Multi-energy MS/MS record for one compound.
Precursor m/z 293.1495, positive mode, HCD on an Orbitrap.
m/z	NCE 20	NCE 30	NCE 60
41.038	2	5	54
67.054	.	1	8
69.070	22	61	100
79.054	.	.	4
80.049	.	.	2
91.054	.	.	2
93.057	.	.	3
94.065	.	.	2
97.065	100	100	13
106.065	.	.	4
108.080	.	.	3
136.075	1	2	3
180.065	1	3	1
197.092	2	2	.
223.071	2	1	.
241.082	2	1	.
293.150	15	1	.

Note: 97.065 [C6H9O+] is the top peak at low CE, replaced by 69.070 [C5H9+] once the energy is high.
Adduct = [M+H]+
Fragments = 97.065 C6H9O+, 69.070 C5H9+, 41.038 C3H5+
Formula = C15H20N2O4
Smiles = CCC1(C(=O)N2CCC(c3cc(C(=O)O)on3)CC2)CC1
